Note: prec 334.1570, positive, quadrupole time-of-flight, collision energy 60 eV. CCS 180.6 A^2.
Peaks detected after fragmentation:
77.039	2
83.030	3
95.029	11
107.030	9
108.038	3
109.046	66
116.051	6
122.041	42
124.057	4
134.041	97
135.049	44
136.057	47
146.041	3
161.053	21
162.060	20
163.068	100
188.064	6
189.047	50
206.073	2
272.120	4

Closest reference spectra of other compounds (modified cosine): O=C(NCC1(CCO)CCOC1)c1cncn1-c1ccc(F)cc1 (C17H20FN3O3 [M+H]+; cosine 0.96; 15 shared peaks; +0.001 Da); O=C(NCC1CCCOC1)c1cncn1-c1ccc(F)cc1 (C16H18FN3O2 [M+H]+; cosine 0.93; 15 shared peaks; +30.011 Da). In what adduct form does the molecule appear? [M+H]+. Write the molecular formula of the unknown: C17H20FN3O3. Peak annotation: 272.120 C15H15FN3O+; 189.047 C10H6FN2O+; 188.064 C10H7FN3+; 163.068 C9H8FN2+; 162.060 C9H7FN2+; 161.053 C9H6FN2+; 109.046 C7H6F+; 95.029 C6H4F+. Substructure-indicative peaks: 109.046 = fluorobenzyl. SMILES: COC1(CNC(=O)c2cncn2-c2ccc(F)cc2)CCOCC1.
